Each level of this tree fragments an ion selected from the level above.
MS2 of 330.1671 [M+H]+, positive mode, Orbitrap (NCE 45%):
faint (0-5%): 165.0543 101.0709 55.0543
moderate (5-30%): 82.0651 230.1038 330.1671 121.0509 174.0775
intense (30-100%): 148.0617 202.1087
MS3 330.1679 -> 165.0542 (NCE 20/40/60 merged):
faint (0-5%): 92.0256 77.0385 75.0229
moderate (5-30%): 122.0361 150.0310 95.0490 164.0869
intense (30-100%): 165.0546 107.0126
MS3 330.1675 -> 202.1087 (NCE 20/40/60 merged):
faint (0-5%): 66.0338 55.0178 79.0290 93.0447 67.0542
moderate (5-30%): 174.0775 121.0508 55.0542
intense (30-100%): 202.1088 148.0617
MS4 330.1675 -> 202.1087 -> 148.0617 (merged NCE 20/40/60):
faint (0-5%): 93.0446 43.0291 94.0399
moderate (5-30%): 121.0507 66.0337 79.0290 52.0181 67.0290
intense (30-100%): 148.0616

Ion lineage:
C15H20N7O2+ -(C5H8N2O2)-> C10H12N5+ -(C4H6)-> C6H6N5+
{"formula": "C15H19N7O2", "smiles": "c1nnc2ccc(N3CCC(C(=O)N4CCNC(=O)C4)CC3)nn12"}
